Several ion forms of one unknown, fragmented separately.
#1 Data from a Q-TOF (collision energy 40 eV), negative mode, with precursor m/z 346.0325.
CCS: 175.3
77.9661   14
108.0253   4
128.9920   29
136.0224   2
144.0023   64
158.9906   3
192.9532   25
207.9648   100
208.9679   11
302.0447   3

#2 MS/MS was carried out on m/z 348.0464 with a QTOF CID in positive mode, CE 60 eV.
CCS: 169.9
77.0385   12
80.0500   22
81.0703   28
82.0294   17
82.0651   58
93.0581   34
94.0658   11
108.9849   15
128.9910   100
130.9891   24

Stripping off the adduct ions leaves 347.0398 from 346.0325 as [M-H]-, 347.0391 from 348.0464 as [M+H]+.
1. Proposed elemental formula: C14H15ClFNO4S
2. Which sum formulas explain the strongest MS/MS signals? from the [M-H]- precursor, 302.0447 C13H14ClFNO2S-, 207.9648 C6H4ClFNO2S-, 192.9532 C6H3ClFO2S-, 128.9920 C6H3ClF-, 77.9661 NO2S-
3. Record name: 6-(2-chloro-5-fluorobenzenesulfonyl)-6-azaspiro[2.5]octane-1-carboxylic acid
4. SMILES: O=C(O)C1CC12CCN(S(=O)(=O)c1cc(F)ccc1Cl)CC2
